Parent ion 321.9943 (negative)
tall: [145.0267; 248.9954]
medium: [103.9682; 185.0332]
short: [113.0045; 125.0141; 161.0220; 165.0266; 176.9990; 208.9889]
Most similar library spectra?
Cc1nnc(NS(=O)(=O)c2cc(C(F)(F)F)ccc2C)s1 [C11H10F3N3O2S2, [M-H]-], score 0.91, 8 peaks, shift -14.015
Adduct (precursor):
[M-H]-
Which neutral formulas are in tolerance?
C10H8F3N3O2S2 (+1.8 ppm), C14H8Cl2FN3O (-3.9 ppm), C15H6ClN5S (-5.2 ppm), C10H5F4N3O3S (+8.7 ppm), C10H10ClNO9 (-8.8 ppm); 82 CHNOPSFCl formulas within 10 ppm
Predicted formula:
C10H8F3N3O2S2
Give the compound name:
N-(5-methyl-1,3,4-thiadiazol-2-yl)-2-(trifluoromethyl)benzene-1-sulfonamide
Molecular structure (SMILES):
Cc1nnc(NS(=O)(=O)c2ccccc2C(F)(F)F)s1
Instrument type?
Bruker timsTOF Pro 2
Energy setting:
40 eV
CCS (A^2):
159.6
